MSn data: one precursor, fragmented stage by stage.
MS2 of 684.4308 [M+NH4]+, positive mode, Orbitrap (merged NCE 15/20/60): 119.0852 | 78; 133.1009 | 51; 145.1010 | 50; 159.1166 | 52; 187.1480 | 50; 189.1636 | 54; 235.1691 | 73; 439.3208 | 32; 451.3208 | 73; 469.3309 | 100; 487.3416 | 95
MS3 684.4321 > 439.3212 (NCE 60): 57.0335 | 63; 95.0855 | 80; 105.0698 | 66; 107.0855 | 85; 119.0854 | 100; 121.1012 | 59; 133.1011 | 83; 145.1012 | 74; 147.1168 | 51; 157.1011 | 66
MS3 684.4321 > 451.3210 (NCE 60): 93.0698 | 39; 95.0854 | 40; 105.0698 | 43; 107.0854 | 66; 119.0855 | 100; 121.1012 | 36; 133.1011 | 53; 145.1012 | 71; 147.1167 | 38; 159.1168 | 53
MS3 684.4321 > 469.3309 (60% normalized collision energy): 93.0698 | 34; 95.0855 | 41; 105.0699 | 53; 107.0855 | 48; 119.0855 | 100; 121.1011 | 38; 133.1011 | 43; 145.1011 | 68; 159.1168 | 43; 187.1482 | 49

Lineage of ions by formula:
C36H62NO11+ -(C7H19NO8)-> C29H43O3+
C36H62NO11+ -(C6H19NO8)-> C30H43O3+
C36H62NO11+ -(C6H17NO7)-> C30H45O4+
- Which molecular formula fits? C36H58O11
- Annotated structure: CC1(C)CCC2(C(=O)O)CCC3(C)C(=CCC4C5(C)CC(O)C(OC6OC(CO)C(O)C(O)C6O)C(C)(CO)C5C(O)CC43C)C2C1
- Name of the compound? 3-(Hexopyranosyloxy)-2,6,23-trihydroxyolean-12-en-28-oic acid
- Organism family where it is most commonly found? Sapotaceae
